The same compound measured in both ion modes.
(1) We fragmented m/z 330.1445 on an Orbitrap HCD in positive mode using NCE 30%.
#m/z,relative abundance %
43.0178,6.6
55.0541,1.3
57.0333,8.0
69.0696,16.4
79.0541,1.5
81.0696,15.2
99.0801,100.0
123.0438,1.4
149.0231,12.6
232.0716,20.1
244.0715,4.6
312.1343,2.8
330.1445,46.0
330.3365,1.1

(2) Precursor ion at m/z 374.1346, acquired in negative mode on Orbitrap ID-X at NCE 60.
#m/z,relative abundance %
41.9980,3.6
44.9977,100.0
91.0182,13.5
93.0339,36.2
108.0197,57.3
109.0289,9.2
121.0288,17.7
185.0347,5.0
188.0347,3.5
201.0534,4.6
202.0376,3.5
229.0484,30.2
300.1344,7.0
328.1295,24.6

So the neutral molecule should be 329.1372 from 330.1445 as [M+H]+, 329.1364 from 374.1346 as [M+HCOO]-.
FORMULA: C17H19N3O4
FRAGMENTS: from the [M+H]+ precursor, 232.0716 C11H10N3O3+; 149.0231 C8H5O3+; 99.0801 C6H11O+; 81.0696 C6H9+; 69.0696 C5H9+
SMILES: O=C(Nc1cnn(CC2CCOCC2)c1)c1ccc2c(c1)OCO2
